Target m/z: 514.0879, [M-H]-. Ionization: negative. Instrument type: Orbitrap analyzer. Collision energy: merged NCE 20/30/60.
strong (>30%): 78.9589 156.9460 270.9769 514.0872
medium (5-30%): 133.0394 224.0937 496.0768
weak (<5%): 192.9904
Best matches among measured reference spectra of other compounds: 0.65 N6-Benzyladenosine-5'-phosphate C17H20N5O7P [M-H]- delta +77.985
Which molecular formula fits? C18H23N5O9P2
Interpreted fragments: 496.0768 C18H20N5O8P2-, 224.0937 C12H10N5-, 156.9460 CH3O5P2-, 133.0394 C5H3N5-, 78.9589 O3P-
What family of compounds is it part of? Purine nucleotides / Purine ribonucleotides
Proposed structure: O=P(O)(O)CP(=O)(O)OCC1OC(n2cnc3c(NCc4ccccc4)ncnc32)C(O)C1O
